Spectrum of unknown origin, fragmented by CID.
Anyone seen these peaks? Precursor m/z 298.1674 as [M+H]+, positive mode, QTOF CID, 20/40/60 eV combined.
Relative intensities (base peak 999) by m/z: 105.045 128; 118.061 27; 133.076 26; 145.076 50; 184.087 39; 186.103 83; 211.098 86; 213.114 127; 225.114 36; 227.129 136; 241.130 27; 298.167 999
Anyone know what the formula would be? C16H19N5O. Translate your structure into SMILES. Cc1nc(-c2ccncc2)nc(N2CCN(C)C(=O)C2)c1C.
